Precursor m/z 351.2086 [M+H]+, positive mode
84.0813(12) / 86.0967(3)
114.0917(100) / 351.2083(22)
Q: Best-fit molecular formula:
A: C19H27FN2O3
Q: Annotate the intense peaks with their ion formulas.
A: 114.0917 C6H12NO+; 86.0967 C5H12N+; 84.0813 C5H10N+
Q: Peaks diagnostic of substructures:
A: 84.0813 = tetrahydropyridinium (piperidine type)
Q: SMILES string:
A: CCN1CCOCC1C(=O)N1CCC(O)(Cc2cccc(F)c2)CC1
Q: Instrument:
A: Bruker timsTOF Pro 2
Q: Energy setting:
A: stepped 20/40/60 eV
Q: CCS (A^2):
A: 186.4
